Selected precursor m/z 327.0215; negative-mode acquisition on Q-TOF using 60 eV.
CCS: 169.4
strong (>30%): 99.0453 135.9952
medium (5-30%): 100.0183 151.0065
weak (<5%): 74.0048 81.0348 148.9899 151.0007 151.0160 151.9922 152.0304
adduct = [M-H]-
candidate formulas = C10H16O8S2 (+0.4 ppm), C13H13ClN2O4S (+1.0 ppm), C9H6F2N8O2S (-4.5 ppm), C19H8N2O2S (-5.7 ppm); 112 CHNOPSFCl formulas within 10 ppm
formula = C13H13ClN2O4S
fragments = 135.9952 C7H3ClN-, 100.0183 C7H2N-, 99.0453 C5H7O2-
smiles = N1(S(=O)(=O)c2ccc(Cl)cc2C#N)CC(C)(C)C1C(=O)O
